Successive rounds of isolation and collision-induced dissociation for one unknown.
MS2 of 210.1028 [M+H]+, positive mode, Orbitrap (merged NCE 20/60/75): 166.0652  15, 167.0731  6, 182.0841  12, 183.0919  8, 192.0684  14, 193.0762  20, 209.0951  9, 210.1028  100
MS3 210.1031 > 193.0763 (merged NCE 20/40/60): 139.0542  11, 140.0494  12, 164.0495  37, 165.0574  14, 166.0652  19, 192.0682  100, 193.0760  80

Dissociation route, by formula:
C13H12N3+ -(H3N)-> C13H9N2+
Question: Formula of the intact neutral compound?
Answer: C13H11N3
Question: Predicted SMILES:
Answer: c1cc2cc3ccc(N)cc3nc2cc1N
Question: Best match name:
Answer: Proflavine
